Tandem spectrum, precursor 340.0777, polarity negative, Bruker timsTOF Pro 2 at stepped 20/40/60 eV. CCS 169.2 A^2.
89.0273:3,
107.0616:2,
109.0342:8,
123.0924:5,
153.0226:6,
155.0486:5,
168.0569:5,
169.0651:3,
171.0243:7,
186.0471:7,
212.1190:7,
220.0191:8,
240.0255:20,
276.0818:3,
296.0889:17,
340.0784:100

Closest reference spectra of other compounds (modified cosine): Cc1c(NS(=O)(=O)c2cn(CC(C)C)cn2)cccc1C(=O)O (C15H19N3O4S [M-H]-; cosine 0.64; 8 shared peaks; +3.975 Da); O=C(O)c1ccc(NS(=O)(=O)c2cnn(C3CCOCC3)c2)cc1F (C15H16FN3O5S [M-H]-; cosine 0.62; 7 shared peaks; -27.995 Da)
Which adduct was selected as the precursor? [M-H]-
Formula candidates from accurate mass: C12H10F3N7O2 (+0.5 ppm), C14H16FN3O4S (+1.2 ppm), C12H21FNO5PS (-3.6 ppm), C14H19N3O3S2 (-5.3 ppm), C12H15F4N3O2S (+8.4 ppm); 83 CHNOPSFCl formulas within 10 ppm
Chemical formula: C14H16FN3O4S
Which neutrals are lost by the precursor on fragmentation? CO2 (carbon dioxide) to 296.0889
Annotated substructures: carboxylic acid, aniline nitrogen, sulfonamide, benzene ring, imidazole, aryl fluoride
Give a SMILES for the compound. CC(C)Cn1cnc(S(=O)(=O)Nc2ccc(C(=O)O)cc2F)c1
